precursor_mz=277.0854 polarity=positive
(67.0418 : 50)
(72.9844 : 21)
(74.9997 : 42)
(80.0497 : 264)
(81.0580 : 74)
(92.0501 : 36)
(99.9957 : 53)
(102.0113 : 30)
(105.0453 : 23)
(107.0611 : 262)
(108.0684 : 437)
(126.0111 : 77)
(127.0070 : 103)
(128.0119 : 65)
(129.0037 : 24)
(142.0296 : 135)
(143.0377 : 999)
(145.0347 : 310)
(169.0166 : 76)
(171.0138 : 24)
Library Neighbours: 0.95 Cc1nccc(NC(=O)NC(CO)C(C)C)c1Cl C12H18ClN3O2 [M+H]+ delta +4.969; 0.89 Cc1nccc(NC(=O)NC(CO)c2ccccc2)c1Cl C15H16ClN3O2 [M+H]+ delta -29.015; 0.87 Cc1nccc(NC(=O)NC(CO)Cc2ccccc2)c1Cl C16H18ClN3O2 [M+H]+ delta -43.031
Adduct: [M+H]+
Formula: C13H13ClN4O
Groups: urea; pyridine; aryl chloride
Name: 3-(3-chloro-2-methylpyridin-4-yl)-1-[(pyridin-4-yl)methyl]urea
Smiles: Cc1nccc(NC(=O)NCc2ccncc2)c1Cl
Instrument: Bruker timsTOF Pro 2
Collision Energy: 60 eV
Ccs: 166.1
